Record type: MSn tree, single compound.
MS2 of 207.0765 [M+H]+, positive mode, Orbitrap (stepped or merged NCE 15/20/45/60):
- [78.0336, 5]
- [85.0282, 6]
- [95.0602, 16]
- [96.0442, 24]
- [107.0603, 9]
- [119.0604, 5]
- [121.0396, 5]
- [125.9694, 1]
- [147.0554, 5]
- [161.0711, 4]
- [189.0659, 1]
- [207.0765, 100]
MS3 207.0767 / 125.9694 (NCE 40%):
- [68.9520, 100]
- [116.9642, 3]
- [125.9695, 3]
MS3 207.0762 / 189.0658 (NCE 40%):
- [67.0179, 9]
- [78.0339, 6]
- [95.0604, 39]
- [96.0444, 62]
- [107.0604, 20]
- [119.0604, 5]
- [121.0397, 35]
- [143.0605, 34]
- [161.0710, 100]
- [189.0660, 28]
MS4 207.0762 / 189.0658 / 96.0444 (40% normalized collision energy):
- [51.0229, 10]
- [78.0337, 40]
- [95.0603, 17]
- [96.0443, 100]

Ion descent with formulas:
C10H11N2O3+, minus H2O gives C10H9N2O2+, minus C5H3NO gives C5H6NO+
1. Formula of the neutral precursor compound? C10H10N2O3
2. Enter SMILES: C1C(=O)N=C2C=CC=CN2C1(C)C(=O)O
